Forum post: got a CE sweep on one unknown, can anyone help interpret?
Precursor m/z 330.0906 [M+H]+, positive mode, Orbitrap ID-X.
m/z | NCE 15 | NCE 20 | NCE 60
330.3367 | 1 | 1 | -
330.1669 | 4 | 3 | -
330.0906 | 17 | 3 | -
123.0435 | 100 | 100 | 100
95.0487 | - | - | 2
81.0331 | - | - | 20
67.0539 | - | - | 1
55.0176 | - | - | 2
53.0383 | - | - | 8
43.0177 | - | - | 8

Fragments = 123.0435 C7H7O2+, 81.0331 C5H5O+
Formula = C16H15N3O3S
Smiles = Cc1cc(C(=O)N2CC(c3nc(-c4ccsc4)no3)C2)c(C)o1
